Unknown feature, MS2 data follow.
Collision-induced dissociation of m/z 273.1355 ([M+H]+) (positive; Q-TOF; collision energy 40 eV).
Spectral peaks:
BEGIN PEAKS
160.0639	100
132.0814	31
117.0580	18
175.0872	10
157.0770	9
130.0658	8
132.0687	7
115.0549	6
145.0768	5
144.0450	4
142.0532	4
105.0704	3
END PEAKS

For [M+H]+ the neutral molecule weighs 273.1355 - 1.0073 = 272.1282.
Mass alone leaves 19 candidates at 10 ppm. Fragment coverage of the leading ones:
C11H17FN4O3 -0.9 ppm, 29%
C12H21N2O3P -2.8 ppm, 29%
C14H16N4O2 +3.3 ppm, 100%
C9H17ClN8 +6.4 ppm, 29%
Note: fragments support C14H16N4O2 best. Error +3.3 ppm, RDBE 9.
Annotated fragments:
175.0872 C10H11N2O+, loss of C4H6N2O
160.0639 C9H8N2O+, loss of C5H9N2O
157.0770 C10H9N2+, loss of C4H8N2O2
132.0814 C9H10N+, loss of C5H7N3O2
132.0687 C8H8N2+, loss of C6H9N2O2
130.0658 C9H8N+, loss of C5H9N3O2
117.0580 C8H7N+, loss of C6H10N3O2
For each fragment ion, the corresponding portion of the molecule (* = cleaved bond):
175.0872 *CNc1cccc2c1CCNC2=O
160.0639 *Nc1cccc2c1CCNC2=O
Answer: 5-{[(5-ethyl-1,2,4-oxadiazol-3-yl)methyl]amino}-1,2,3,4-tetrahydroisoquinolin-1-one; C14H16N4O2; CCc1nc(CNc2cccc3c2CCNC3=O)no1
